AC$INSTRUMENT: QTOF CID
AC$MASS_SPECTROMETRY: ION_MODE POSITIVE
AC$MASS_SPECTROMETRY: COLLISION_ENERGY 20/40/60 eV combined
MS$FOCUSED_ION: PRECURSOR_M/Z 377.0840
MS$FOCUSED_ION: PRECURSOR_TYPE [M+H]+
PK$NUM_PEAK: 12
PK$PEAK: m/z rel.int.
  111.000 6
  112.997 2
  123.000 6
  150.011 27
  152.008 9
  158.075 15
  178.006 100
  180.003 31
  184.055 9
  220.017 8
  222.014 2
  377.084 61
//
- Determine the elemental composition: C17H17ClN4O2S
- Identify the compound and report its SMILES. CCCCc1nnc(NC(=O)c2c(-c3ccccc3Cl)noc2C)s1
